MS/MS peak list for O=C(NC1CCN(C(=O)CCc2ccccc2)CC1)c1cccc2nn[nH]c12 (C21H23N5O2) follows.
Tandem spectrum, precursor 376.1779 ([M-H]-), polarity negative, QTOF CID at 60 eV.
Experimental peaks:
masses = [89.0272,90.0357,117.0332,118.0408,132.0320,133.0404,143.0365,161.0469,187.0628,242.1047,244.1204];
heights = [0.03,1.00,0.06,0.79,0.04,0.06,0.03,0.38,0.34,0.15,0.28];
CCS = 193.1
